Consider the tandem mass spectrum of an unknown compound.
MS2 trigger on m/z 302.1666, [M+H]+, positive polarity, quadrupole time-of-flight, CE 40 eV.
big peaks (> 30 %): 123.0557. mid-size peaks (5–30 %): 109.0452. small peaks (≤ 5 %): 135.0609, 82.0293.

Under [M+H]+, neutral M equals 302.1666 - 1.0073 = 301.1593 Da.
Taking C17H20FN3O from the 21 candidates at 10 ppm (+0.9 ppm error, RDBE 9).
Fragment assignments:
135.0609 C9H8F+, loss of C8H13N3O
123.0557 C6H7N2O+, loss of C11H14FN
109.0452 C7H6F+, loss of C10H15N3O; fluorobenzyl
82.0293 C4H4NO+, loss of C13H17FN2
Substructure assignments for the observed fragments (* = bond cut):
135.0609 *CC(*)Cc1cccc(F)c1
123.0557 *C(=O)c1cnn(C)c1C
109.0452 *Cc1cccc(F)c1
Note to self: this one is Cc1c(C(=O)N2CCCC2Cc2cccc(F)c2)cnn1C, C17H20FN3O.
